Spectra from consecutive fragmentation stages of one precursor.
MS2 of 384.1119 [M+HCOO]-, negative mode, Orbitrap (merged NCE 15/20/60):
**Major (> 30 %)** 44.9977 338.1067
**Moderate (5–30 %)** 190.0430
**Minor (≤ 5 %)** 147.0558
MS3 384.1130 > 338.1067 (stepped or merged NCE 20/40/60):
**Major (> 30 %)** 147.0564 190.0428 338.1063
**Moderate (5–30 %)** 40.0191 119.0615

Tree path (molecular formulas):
C20H19ClN3O3- -(CH2O2)-> C19H17ClN3O-
1. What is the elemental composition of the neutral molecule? C19H18ClN3O
2. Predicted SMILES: CC(NC(=O)c1cc(-c2ccc(Cl)cc2)cn1C)c1cccnc1
3. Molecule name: 4-(4-CHLOROPHENYL)-1-METHYL-N-[1-(PYRIDIN-3-YL)ETHYL]-1H-PYRROLE-2-CARBOXAMIDE
